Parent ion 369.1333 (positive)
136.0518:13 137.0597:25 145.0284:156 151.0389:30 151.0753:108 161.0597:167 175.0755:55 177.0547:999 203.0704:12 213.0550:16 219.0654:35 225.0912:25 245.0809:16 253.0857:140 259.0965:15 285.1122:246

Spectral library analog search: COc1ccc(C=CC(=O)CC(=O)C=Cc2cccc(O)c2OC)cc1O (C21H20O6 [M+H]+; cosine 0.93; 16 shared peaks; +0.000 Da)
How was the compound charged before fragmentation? [M+H]+
What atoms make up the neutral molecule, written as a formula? C21H20O6
Major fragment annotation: 177.0547 C10H9O3+, 175.0755 C11H11O2+, 161.0597 C10H9O2+, 151.0753 C9H11O2+, 145.0284 C9H5O2+
Which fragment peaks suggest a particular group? 177.0547 = feruloyl acylium
Assign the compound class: Linear diarylheptanoids
What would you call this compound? (1E,4Z,6E)-5-hydroxy-1,7-bis(4-hydroxy-3-methoxyphenyl)hepta-1,4,6-trien-3-one
Canonical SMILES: C(=CC(O)=CC(=O)C=Cc1ccc(O)c(OC)c1)c1ccc(O)c(OC)c1
Source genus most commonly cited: Curcuma
Which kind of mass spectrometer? Orbitrap ID-X
CE: NCE 30
